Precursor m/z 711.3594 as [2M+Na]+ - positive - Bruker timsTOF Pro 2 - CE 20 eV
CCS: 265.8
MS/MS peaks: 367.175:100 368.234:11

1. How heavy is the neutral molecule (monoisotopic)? 344.1848
2. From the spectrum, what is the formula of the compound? C18H24N4O3
3. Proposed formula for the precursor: C36H48N8NaO6+
